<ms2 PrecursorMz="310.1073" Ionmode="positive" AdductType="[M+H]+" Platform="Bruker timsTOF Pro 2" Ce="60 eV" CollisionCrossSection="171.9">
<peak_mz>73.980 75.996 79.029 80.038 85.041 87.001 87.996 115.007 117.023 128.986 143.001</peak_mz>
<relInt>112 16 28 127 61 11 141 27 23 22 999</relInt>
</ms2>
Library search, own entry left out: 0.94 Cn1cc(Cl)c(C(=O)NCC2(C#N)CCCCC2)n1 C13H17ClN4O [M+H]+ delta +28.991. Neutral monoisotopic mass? 309.0993. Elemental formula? C13H16ClN5O2. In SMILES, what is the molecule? c1(OC2CCCC2NC(=O)c2c(Cl)cnn2C)cn[nH]c1.
